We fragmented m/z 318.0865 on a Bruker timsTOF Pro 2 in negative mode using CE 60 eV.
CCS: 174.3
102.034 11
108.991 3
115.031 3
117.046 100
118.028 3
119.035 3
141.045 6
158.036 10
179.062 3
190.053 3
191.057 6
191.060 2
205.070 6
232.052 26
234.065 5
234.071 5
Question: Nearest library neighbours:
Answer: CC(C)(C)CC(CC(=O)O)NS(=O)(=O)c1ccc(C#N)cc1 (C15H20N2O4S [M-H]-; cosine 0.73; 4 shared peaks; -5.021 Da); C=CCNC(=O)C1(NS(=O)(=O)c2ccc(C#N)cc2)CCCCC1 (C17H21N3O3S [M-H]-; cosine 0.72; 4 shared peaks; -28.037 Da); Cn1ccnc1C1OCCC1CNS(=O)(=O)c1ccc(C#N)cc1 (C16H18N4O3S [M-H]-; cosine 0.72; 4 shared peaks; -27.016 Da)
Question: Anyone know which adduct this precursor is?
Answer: [M-H]-
Question: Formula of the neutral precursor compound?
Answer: C16H12F3N3O
Question: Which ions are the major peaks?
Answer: 234.065 C14H8N3O-; 117.046 C7H5N2-; 102.034 C7H4N-
Question: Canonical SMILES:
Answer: O=C(CC(F)(F)F)Nc1ccc(-n2ncc3ccccc32)cc1
